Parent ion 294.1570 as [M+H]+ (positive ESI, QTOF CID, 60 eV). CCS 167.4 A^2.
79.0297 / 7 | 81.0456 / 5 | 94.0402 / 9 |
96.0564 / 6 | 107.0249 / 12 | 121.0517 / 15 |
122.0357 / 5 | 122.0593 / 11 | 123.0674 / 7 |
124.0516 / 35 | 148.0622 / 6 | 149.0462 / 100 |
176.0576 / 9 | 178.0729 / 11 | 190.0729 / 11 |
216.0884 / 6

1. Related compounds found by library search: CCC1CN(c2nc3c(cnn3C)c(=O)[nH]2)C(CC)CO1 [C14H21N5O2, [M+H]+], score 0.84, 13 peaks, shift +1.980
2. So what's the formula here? C13H19N5O3
3. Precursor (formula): C13H20N5O3+
4. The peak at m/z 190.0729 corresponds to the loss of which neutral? C5H12O2
5. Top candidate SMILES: COCCC1COCCN1c1nc2c(cnn2C)c(=O)[nH]1
